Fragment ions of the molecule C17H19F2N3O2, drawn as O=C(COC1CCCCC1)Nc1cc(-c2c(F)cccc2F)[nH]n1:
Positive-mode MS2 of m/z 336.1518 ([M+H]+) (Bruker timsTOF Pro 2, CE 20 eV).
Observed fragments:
tall:
254.0742 [C11H10F2N3O2+]
medium:
196.0690 [C9H8F2N3+]	236.0635 [C11H8F2N3O+]	336.1525 [C17H20F2N3O2+]
short:
83.0860 [C6H11+]	208.0690 [C10H8F2N3+]
